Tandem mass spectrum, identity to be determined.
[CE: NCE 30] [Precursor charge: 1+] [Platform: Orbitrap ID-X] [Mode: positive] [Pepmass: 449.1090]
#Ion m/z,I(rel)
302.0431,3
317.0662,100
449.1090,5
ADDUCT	[M+H]+
FORMULA	C21H20O11
SMILES	COc1c(-c2ccc(O)c(OC3OCC(O)C(O)C3O)c2)oc2cc(O)cc(O)c2c1=O
NAME	Quercetin 3-methyl ether 3'-xyloside
REPORTED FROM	Nymphaea alba, Dacrycarpus dacrydioides
